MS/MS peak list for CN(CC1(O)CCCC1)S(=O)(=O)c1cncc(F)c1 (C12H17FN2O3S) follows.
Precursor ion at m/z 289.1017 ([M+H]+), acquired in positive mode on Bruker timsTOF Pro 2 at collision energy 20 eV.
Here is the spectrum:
abundant (over 30%): 203.029	289.102
less abundant (5 to 30%): 81.070	110.097	128.107	162.002	191.029	205.026	271.091
low abundance (up to 5%): 96.025	159.986
